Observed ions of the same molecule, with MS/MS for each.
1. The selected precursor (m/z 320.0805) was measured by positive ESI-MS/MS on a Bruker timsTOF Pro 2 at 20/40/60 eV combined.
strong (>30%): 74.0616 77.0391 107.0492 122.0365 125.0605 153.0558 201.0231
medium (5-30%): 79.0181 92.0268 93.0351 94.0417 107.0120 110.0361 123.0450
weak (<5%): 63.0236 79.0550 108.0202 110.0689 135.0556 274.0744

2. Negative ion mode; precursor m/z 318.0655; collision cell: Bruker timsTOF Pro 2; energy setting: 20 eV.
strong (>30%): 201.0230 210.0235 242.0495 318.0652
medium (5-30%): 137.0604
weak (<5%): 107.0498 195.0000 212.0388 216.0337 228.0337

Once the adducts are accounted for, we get 319.0732 from 320.0805 as [M+H]+, 319.0728 from 318.0655 as [M-H]-.
FORMULA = C12H17NO7S
FRAGMENTS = from the [M-H]- precursor, 242.0495 C10H12NO4S-; 216.0337 C8H10NO4S-; 210.0235 C9H8NO3S-; 201.0230 C8H9O4S-; 137.0604 C8H9O2-
SMILES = COCC(NS(=O)(=O)c1ccc(OC)cc1OC)C(=O)O
NAME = 2-(2,4-dimethoxybenzenesulfonamido)-3-methoxypropanoic acid
